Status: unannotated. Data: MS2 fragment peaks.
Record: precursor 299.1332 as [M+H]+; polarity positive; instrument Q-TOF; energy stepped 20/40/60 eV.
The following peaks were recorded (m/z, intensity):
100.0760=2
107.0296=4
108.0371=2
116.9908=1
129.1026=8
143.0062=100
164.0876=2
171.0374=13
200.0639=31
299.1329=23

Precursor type [M+H]+; M(neutral) = 299.1332 - 1.0073 = 298.1259 Da.
31 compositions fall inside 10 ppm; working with C15H20ClFN2O (+3.7 ppm; RDBE 6).
Peak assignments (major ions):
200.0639 C10H12ClFN+, loss of C5H9NO
171.0374 C9H9ClF+, loss of C6H12N2O
143.0062 C7H5ClF+, loss of C8H16N2O
129.1026 C6H13N2O+, loss of C9H8ClF
107.0296 C7H4F+, loss of C8H17ClN2O
Parts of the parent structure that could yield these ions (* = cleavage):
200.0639 *CNC(C)Cc1ccc(F)cc1Cl
171.0374 *C(C)Cc1ccc(F)cc1Cl
143.0062 *Cc1ccc(F)cc1Cl
129.1026 *NCC(=O)NCC1CC1
Pretty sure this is N(CC1CC1)C(=O)CNC(C)Cc1ccc(F)cc1Cl - formula checks out as C15H20ClFN2O.
